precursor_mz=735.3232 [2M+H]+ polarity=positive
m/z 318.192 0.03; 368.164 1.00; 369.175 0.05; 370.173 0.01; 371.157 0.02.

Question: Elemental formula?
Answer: C17H25N3O4S
Question: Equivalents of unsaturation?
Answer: 7
Question: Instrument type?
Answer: Bruker timsTOF Pro 2
Question: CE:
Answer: 20 eV
Question: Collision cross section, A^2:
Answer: 269.2
